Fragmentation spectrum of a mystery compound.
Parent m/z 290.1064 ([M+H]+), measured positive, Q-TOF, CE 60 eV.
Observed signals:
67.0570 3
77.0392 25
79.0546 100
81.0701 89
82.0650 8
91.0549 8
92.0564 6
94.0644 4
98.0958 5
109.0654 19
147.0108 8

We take [M+H]+, so the intact neutral weighs 290.1064 - 1.0073 = 289.0991 Da.
formula_candidates=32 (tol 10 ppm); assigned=C12H19NO5S; error=+2.5 ppm; rdbe=4
Annotated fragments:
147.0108 C5H7O3S+, loss of C7H13NO2
109.0654 C7H9O+, loss of C5H11NO4S
98.0958 C6H12N+, loss of C6H8O5S
94.0644 C6H8N+, loss of C6H12O5S
91.0549 C7H7+, loss of C5H13NO5S
82.0650 C5H8N+, loss of C7H12O5S
81.0701 C6H9+, loss of C6H11NO5S
79.0546 C6H7+, loss of C6H13NO5S
77.0392 C6H5+, loss of C6H15NO5S
Cleaved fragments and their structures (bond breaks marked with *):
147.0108 *C(=O)C1CCCS1(=O)=O
109.0654 *CC(CC1CC1)C(*)=O
98.0958 *NCC(*)CC1CC1
94.0644 *NCC(*)CC1CC1
All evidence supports C12H19NO5S with the connectivity O=C(O)C(CNC(=O)C1CCCS1(=O)=O)CC1CC1.
